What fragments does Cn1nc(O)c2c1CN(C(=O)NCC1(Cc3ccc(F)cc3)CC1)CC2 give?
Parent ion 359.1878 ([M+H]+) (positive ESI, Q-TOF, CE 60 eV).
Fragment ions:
                  peak_mz    relative abundance [%]
                  125.071                       100
                  109.045                        74
                  152.083                        44
                  137.071                        26
                  154.098                        20
                   82.066                        16
                   96.045                        12
                   80.050                        12
CCS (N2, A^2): 180.7
